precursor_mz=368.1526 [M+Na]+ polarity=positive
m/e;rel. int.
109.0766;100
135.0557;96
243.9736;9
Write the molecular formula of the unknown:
C17H23N5OS
Major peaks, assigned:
135.0557 C7H7N2O+; 109.0766 C6H9N2+
Can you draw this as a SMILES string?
c1(NC(=O)N2CCN(Cc3csc(CC)n3)CC2)ccncc1C
Which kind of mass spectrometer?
Bruker timsTOF Pro 2
Which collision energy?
stepped 20/40/60 eV
CCS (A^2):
182.6
